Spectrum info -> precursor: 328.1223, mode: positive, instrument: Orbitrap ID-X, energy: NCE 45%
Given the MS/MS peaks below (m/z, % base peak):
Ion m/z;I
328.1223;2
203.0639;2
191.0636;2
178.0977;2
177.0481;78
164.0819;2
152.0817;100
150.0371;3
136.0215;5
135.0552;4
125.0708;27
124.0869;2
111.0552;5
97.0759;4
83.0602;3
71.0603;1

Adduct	[M+H]+
Formula	C16H17N5OS
Smiles	COc1nccnc1N1CCN(c2nsc3ccccc23)CC1
